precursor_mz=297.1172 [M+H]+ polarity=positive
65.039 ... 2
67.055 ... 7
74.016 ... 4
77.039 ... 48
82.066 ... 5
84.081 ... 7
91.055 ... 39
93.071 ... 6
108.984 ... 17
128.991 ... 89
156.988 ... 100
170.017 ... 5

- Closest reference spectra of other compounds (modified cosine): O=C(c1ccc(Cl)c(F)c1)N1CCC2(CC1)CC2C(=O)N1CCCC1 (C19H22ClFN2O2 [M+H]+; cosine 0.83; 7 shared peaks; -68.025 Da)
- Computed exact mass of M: 296.1092
- Elemental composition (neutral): C15H18ClFN2O
- Can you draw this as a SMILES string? N1C2CCC1CC(N(C)C(=O)c1cccc(F)c1Cl)C2
- Which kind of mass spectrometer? Bruker timsTOF Pro 2
- Collision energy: 60 eV
- Collision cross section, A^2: 171.4
